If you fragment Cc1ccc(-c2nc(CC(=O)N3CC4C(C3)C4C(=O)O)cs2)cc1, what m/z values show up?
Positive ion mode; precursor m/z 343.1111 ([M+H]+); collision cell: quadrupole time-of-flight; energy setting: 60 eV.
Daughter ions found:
+++, over 30%:
118.0658 188.0540
++, 5 to 30%:
70.9956 82.0656 91.0543 161.0433
+, up to 5%:
80.0498 92.0499 110.0603 128.0630 144.0810
Ion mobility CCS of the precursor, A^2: 186.7
